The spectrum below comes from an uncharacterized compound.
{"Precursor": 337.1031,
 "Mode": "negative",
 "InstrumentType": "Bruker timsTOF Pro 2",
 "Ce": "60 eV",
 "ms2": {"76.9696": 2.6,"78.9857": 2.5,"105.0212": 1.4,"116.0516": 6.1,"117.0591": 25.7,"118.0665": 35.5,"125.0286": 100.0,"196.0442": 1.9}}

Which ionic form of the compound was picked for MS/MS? [M-H]-. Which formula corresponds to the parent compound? C16H19FN2O3S. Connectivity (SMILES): COc1ccc(F)cc1NC(C)c1ccc(NS(C)(=O)=O)cc1.
